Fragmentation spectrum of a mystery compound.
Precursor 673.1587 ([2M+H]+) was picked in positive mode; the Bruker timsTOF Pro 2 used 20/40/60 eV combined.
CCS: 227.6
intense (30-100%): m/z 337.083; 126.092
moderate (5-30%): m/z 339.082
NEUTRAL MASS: 336.0755
FORMULA: C13H15F3N2O3S
SMILES: CC(CN1CCCC1=O)NS(=O)(=O)c1cc(F)c(F)cc1F
NAME: 2,4,5-trifluoro-N-[1-(2-oxopyrrolidin-1-yl)propan-2-yl]benzene-1-sulfonamide
